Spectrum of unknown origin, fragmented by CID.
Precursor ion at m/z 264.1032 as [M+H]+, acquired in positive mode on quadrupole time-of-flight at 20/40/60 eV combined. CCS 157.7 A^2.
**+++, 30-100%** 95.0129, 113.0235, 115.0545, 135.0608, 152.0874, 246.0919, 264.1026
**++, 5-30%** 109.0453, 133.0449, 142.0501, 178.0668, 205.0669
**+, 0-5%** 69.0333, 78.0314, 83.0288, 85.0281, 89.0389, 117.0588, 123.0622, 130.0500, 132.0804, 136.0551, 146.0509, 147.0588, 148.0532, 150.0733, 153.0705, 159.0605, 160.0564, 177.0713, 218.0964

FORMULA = C14H14FNO3
SMILES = O=C(O)C1(C(=O)NC2CC2c2cccc(F)c2)CC1
